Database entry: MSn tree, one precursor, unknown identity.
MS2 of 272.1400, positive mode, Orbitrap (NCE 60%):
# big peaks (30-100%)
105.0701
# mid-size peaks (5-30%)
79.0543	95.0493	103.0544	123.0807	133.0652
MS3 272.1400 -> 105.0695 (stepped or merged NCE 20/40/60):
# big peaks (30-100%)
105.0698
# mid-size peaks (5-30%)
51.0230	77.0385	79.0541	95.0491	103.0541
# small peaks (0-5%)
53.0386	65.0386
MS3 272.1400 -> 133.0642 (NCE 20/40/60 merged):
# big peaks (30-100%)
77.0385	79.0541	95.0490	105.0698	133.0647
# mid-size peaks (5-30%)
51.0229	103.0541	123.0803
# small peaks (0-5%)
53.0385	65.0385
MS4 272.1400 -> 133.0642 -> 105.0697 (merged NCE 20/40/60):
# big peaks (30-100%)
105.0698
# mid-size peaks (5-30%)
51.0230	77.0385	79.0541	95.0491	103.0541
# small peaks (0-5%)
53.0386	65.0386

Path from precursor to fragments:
C15H18N3O2+ -(C7H9N3O2)-> C8H9+
C15H18N3O2+ -(C6H9N3O)-> C9H9O+ -(CO)-> C8H9+
Adduct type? [M+H]+
Identify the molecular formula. C15H17N3O2
2D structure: Cc1cccc(C(=O)NCc2noc(C3CC3)n2)c1C
